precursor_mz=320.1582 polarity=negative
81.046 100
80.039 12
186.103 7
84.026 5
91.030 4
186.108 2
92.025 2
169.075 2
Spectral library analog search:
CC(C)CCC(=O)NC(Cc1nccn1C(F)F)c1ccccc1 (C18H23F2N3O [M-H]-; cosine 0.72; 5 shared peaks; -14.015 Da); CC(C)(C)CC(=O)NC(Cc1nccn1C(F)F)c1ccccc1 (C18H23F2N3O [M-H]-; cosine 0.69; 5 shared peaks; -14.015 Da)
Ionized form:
[M-H]-
From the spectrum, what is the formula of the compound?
C17H21F2N3O
Precursor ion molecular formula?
C17H20F2N3O-
Formula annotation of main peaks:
186.103 C11H12N3-, 91.030 C5H3N2-, 84.026 C4H3FN-
What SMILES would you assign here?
n1ccn(C(F)F)c1CC(NC(=O)CCCC)c1ccccc1
MS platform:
Bruker timsTOF Pro 2
Collision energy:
60 eV
CCS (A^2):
175.5
